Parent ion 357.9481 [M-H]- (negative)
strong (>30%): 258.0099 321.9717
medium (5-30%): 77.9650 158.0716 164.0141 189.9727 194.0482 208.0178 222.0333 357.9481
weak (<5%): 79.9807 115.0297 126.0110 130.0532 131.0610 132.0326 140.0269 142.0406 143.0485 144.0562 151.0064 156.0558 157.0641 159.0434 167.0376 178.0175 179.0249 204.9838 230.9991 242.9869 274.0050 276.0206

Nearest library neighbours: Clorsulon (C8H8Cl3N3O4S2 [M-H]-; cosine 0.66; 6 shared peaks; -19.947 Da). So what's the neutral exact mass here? 358.9568. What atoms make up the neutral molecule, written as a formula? C9H11Cl2N3O4S2. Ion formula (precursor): C9H10Cl2N3O4S2-. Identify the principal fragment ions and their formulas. 321.9717 C9H9ClN3O4S2-; 258.0099 C9H9ClN3O2S-; 222.0333 C9H8N3O2S-; 189.9727 C6H5ClNO2S-; 77.9650 NO2S-. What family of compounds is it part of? Thiadiazines / Benzothiadiazines. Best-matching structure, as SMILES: CN1C(CCl)Nc2cc(Cl)c(S(N)(=O)=O)cc2S1(=O)=O. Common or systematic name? methyclothiazide. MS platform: Orbitrap ID-X. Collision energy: stepped or merged NCE 20/30/60.
